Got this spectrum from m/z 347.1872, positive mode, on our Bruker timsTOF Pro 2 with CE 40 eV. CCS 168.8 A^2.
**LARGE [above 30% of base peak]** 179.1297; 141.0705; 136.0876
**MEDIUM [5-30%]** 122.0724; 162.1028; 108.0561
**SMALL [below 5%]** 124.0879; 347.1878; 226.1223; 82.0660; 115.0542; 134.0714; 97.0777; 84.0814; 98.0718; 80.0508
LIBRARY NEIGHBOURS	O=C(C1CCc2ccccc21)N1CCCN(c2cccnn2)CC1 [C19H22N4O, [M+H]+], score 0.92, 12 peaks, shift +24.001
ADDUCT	[M+H]+
FORMULA	C21H22N4O
FRAGMENTS	179.1297 C9H15N4+, 162.1028 C9H12N3+, 141.0705 C11H9+, 136.0876 C7H10N3+, 124.0879 C6H10N3+, 122.0724 C6H8N3+, 108.0561 C5H6N3+
SMILES	O=C(Cc1cccc2ccccc12)N1CCCN(c2cccnn2)CC1
